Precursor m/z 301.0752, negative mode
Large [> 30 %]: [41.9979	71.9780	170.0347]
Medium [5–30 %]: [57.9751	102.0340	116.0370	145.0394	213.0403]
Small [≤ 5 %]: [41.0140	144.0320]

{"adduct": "[M-H]-", "formula": "C14H14N4O2S", "precursor_ion": "C14H13N4O2S-", "smiles": "c1cccc2c(=O)n3[nH]c(SCCCC)nc(=O)c3nc12", "instrument": "Orbitrap ID-X", "collision_energy": "60% (normalized)"}
